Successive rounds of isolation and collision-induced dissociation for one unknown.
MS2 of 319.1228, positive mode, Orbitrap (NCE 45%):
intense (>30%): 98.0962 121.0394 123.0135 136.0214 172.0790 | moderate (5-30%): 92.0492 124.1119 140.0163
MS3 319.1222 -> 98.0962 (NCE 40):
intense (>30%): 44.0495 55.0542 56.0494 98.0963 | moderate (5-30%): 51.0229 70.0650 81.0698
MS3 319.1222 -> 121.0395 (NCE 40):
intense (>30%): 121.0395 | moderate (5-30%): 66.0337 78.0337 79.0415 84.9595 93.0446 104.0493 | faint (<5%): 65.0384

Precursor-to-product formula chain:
C15H19N4O2S+ -(C9H7N3O2S)-> C6H12N+
ADDUCT: [M+H]+
FORMULA: C15H18N4O2S
SMILES: C1CCCN(C(=O)CSc2nnc(-c3ccncc3)o2)CC1
